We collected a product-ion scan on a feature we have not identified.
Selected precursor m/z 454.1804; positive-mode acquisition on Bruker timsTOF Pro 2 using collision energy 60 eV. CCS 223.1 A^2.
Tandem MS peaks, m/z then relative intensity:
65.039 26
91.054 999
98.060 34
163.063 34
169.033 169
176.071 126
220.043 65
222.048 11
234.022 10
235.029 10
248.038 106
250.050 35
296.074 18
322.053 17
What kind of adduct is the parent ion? [M+H]+
What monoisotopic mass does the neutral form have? 453.1722
Elemental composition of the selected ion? C24H28N3O4S+
Which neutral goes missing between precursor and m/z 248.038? C12H18N2O
Formula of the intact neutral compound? C24H27N3O4S
Elucidated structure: COc1ccc(-c2nc(C(=O)NCC3CN(Cc4ccccc4)CCO3)cs2)cc1OC
